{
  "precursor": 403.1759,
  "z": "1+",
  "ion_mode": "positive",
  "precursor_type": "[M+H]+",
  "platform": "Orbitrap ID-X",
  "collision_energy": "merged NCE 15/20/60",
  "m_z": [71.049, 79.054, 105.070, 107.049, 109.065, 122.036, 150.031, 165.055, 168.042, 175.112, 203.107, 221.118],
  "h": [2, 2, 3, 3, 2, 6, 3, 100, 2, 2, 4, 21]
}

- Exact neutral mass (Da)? 402.1679
- Formulas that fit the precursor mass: C18H22F4N4O2 (+1.8 ppm), C22H26O7 (+1.9 ppm), C13H23ClF4N8 (+4.0 ppm); 62 CHNOPSFCl formulas within 5 ppm
- What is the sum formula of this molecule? C22H26O7
- Hydrogen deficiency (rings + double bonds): 10
- Identify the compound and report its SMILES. O1CC2=C(C=C1CCC)CC(OC(=O)c1c(C)cc(OC)cc1O)C(C)(O)C2=O
